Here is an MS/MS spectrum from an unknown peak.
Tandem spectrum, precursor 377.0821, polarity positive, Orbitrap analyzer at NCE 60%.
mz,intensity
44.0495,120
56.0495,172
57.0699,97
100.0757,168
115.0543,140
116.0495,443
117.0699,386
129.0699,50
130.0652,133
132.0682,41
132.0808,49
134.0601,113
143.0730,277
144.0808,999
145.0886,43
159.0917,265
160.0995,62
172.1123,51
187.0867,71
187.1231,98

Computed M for [M+H]+: 377.0821 - 1.0073 = 376.0748
Candidates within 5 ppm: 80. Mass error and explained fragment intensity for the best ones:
C13H15F2N4O5P 0.0 ppm, 100%
C14H15ClF2N4O4 -0.4 ppm, 100%
C19H18Cl2N2O2 +0.8 ppm, 100%
C13H16N2O11 -1.6 ppm, 100%
Coverage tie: C19H18Cl2N2O2 and C13H16N2O11. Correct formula C19H18Cl2N2O2, mass error +0.8 ppm, RDBE 11.
Identify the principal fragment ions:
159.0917 C10H11N2+, loss of C9H8Cl2O2
144.0808 C10H10N+, loss of C9H9Cl2NO2
143.0730 C10H9N+, loss of C9H10Cl2NO2
130.0652 C9H8N+, loss of C10H11Cl2NO2
117.0699 C9H9+, loss of C10H10Cl2N2O2
116.0495 C8H6N+, loss of C11H13Cl2NO2
115.0543 C9H7+, loss of C10H12Cl2N2O2
56.0495 C3H6N+, loss of C16H13Cl2NO2
44.0495 C2H6N+, loss of C17H13Cl2NO2
Substructures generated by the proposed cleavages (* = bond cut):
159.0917 *NN=C1CCCc2ccccc21
144.0808 *N=C1CCCc2ccccc21
143.0730 *N=C1CCCc2ccccc21
117.0699 *CCCc1ccccc1*
What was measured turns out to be CC(Oc1ccc(Cl)cc1Cl)C(=O)NN=C1CCCc2ccccc21, i.e. C19H18Cl2N2O2.
